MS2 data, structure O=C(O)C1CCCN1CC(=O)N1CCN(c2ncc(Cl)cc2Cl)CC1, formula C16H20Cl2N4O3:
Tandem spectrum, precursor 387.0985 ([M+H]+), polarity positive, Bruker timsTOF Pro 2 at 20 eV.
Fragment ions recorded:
5–30 %: m/z 100.076; 232.041
> 30 %: m/z 128.071; 341.094; 387.099
